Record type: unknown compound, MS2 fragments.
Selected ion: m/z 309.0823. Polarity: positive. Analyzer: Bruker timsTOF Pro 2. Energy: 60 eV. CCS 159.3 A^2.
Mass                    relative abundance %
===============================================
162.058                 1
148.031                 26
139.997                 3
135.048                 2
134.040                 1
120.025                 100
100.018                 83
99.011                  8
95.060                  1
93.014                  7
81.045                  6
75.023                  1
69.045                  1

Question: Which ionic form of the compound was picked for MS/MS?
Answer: [M+H]+
Question: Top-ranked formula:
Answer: C13H13FN4O2S
Question: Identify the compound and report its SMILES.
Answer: CN(CCn1cccn1)S(=O)(=O)c1cccc(F)c1C#N
